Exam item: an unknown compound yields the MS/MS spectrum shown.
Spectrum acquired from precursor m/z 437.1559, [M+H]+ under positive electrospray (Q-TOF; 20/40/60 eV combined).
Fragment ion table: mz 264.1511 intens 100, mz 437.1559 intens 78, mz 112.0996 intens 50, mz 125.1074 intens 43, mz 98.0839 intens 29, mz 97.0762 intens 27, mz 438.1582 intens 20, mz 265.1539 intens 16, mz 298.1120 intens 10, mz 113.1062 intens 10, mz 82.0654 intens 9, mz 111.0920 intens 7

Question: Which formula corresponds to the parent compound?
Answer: C21H23ClF2N4O2
Question: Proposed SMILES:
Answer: CC(C(=O)Nc1ccc(F)cc1Cl)N1CCN(CC(=O)Nc2cccc(F)c2)CC1
